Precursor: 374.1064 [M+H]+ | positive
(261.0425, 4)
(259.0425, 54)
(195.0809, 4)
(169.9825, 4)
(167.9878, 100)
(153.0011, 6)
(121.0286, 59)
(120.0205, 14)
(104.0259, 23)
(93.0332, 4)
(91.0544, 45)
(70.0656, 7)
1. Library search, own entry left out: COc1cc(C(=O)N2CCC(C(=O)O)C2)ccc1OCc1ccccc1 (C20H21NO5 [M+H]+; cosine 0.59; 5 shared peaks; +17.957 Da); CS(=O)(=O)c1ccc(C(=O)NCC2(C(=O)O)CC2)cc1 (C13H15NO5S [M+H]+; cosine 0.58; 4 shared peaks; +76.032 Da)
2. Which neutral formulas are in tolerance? C10H19F4NO9 (-1.3 ppm), C19H19NO5S (+2.0 ppm), C14H20ClF4N3S (-3.0 ppm), C16H21ClFN3O2S (-9.6 ppm); 116 CHNOPSFCl formulas within 10 ppm
3. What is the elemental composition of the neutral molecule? C19H19NO5S
4. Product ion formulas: 259.0425 C14H11O3S+; 167.9878 C7H4O3S+; 104.0259 C7H4O+; 91.0544 C7H7+; 70.0656 C4H8N+
5. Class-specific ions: 91.0544 = benzyl/tropylium; 70.0656 = pyrrolinium (proline/pyrrolidine immonium)
6. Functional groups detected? carboxylic acid; amide; sulfone; benzene ring; pyrrolidine
7. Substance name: (2R)-1-(4-phenylmethanesulfonylbenzoyl)pyrrolidine-2-carboxylic acid
8. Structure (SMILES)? O=C(O)C1CCCN1C(=O)c1ccc(S(=O)(=O)Cc2ccccc2)cc1
9. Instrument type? Bruker timsTOF Pro 2
10. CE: 40 eV
11. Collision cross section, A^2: 189.6
